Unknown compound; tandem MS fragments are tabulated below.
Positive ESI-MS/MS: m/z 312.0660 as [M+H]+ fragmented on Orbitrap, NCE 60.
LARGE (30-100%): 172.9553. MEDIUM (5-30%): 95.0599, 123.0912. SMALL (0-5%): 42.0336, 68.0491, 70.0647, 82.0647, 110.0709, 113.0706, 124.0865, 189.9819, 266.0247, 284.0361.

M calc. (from [M+H]+): 312.0660 - 1.0073 = 311.0587 Da
How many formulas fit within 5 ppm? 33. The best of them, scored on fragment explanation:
C9H14FN3O6S 0.0 ppm, 100%
C13H15ClN3O2P -1.0 ppm, 100%
C14H15Cl2N3O -1.6 ppm, 100%
Result: C14H15Cl2N3O (-1.6 ppm, RDBE 8). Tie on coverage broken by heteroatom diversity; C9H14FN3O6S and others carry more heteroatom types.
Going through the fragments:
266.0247 C12H10Cl2N3+, loss of C2H6O
172.9553 C7H3Cl2O+, loss of C7H13N3
123.0912 C7H11N2+, loss of C7H5Cl2NO
95.0599 C5H7N2+, loss of C9H9Cl2NO
Fragment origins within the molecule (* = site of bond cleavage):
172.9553 *C(=O)c1c(Cl)cccc1Cl
123.0912 *c1c(C)nn(CC)c1C
95.0599 *c1c(C)nn(*)c1C
Identity: 2,6-dichloro-N-(1-ethyl-3,5-dimethyl-1H-pyrazol-4-yl)benzamide, C14H15Cl2N3O, structure CCn1nc(C)c(NC(=O)c2c(Cl)cccc2Cl)c1C.
